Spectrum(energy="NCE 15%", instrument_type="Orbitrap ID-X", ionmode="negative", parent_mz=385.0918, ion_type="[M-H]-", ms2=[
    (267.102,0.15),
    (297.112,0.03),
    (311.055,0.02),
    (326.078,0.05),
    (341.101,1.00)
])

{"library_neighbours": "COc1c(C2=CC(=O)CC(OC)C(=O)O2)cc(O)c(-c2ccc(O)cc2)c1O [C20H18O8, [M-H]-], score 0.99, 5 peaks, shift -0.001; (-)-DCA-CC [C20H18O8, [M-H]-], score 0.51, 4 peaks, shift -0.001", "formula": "C20H18O8", "precursor_ion": "C20H17O8-", "class": "Benzene and substituted derivatives / Biphenyls and derivatives", "name": "Terphenolide", "smiles": "COc1cc(-c2ccc(O)cc2)c(OC)c(O)c1C1=CC(=O)OC1CC(=O)O"}
